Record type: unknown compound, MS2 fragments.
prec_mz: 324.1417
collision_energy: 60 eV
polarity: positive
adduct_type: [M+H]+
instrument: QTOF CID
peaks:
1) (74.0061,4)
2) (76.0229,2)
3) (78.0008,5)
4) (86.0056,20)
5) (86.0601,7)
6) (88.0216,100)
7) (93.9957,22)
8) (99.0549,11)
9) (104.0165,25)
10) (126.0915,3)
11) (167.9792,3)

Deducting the [M+H]+ adduct from the precursor gives 324.1417 - 1.0073 = 323.1344 Da.
Mass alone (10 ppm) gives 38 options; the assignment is C12H25N3O3S2, error +2.1 ppm, RDBE 2.
How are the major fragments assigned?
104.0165 C3H6NOS+, loss of C9H20N2O2S
93.9957 CH4NO2S+, loss of C11H22N2OS
88.0216 C3H6NS+, loss of C9H20N2O3S
86.0601 C4H8NO+, loss of C8H18N2O2S2
86.0056 C3H4NS+, loss of C9H22N2O3S
Structural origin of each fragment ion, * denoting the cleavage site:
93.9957 *N(C)S(*)(=O)=O
88.0216 *C1CSCN1*
86.0056 *C1CSCN1*
Top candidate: N-methyl-3-[methyl(propan-2-yl)sulfamoyl]-N-(propan-2-yl)-1,3-thiazolidine-4-carboxamide, C12H25N3O3S2, SMILES CC(C)N(C)C(=O)C1CSCN1S(=O)(=O)N(C)C(C)C
